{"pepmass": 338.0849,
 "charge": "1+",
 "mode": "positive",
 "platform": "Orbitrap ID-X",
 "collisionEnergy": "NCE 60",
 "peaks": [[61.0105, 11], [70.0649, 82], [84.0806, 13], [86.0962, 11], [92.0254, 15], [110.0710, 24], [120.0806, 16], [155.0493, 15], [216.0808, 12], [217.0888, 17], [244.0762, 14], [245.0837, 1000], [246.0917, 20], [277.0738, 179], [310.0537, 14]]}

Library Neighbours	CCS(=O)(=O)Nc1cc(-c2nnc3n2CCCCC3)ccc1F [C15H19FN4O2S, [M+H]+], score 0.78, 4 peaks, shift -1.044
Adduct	[M+H]+
Neutral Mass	337.0773
Formula	C19H15NO3S
Fragments	245.0837 C17H11NO+
Class	Benzenoids > Naphthalenes
Smiles	CCS(=O)(=O)c1ccc2oc(-c3ccc4ccccc4c3)nc2c1
Name	Ezutromid
